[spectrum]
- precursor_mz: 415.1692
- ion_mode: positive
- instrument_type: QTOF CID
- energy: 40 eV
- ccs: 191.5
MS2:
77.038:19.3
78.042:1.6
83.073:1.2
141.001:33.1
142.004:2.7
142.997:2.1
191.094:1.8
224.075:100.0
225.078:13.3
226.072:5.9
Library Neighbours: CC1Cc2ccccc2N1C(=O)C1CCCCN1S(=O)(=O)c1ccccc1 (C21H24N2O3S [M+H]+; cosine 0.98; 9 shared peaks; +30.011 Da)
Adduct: [M+H]+
Neutral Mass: 414.1613
Formula: C22H26N2O4S
Diagnostic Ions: 77.038 = phenyl
Smiles: COc1ccc2c(c1)CCCN2C(=O)C1CCCCN1S(=O)(=O)c1ccccc1
